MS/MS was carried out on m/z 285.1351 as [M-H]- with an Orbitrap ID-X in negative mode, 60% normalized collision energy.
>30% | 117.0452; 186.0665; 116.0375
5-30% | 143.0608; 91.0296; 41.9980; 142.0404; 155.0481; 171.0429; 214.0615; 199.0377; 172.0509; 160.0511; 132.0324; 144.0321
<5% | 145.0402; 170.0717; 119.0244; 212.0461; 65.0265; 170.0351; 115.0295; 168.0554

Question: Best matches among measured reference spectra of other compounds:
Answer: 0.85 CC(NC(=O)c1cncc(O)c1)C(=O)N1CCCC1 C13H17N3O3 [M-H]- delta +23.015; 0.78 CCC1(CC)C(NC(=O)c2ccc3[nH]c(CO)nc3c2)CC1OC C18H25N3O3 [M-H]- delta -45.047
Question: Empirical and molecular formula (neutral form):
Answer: C15H18N4O2
Question: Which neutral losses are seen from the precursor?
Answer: C4H9N (pyrrolidine) to 214.0615
Question: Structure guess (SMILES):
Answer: CC(NC(=O)c1ccc2cn[nH]c2c1)C(=O)N1CCCC1
